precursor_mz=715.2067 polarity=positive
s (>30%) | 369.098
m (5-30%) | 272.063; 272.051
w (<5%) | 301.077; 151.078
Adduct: [2M+Na]+
Neutral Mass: 346.1100
Formula: C16H18N4O3S
Rdbe: 10
Groups: amide, lactam, thioether, benzene ring
Smiles: Cc1noc(CSc2ccc(C(=O)NC3CCCNC3=O)cc2)n1
Instrument: Bruker timsTOF Pro 2
Collision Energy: 60 eV
Ccs: 253.4
